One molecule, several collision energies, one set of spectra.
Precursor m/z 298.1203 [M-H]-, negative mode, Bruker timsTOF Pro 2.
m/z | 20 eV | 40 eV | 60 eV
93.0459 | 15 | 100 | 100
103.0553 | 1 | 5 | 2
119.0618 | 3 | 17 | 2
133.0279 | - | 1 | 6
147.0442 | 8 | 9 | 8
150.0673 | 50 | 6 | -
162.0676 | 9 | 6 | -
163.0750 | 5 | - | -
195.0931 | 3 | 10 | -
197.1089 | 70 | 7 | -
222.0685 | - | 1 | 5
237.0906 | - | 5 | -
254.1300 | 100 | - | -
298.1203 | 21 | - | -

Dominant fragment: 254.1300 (C15H16N3O-) at low energy, 93.0459 (C5H5N2-) at high energy.
Fragments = 254.1300 C15H16N3O-, 150.0673 C7H8N3O-, 93.0459 C5H5N2-
Formula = C16H17N3O3
Smiles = Cc1ncncc1C(=O)N(C)C(Cc1ccccc1)C(=O)O
